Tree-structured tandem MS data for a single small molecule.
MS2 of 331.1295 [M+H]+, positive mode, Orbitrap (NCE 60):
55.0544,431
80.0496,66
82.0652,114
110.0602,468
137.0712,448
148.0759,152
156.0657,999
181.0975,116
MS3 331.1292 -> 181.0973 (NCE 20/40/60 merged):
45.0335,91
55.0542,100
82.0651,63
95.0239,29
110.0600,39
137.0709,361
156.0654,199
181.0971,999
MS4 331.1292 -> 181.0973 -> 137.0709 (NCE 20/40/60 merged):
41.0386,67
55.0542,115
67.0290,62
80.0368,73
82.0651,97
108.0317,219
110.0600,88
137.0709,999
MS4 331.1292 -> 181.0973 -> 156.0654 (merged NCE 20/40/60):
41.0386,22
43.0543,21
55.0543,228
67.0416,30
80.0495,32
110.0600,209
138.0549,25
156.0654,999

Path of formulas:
C17H19N2O5+ -(C8H6O3)-> C9H13N2O2+ -(C2H4O)-> C7H9N2O+
{"formula": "C17H18N2O5", "smiles": "CCCc1nc(C(=O)N2CCOc3ccccc3C2C(=O)O)co1"}
